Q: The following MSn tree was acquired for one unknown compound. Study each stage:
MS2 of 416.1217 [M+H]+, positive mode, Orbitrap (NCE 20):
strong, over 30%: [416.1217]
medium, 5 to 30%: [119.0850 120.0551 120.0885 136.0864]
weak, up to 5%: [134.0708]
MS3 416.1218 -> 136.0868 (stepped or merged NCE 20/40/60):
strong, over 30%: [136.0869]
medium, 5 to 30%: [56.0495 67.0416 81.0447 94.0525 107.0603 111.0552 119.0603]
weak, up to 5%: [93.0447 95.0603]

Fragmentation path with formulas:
C21H17F3N3O3+ -(C14H7F3O3)-> C7H10N3+
1. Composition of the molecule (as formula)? C21H16F3N3O3
2. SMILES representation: O=C1c2cc(-c3ccc(OC(F)(F)F)cc3)ccc2OCCN1Cc1ncccn1
3. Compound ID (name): Eleclazine
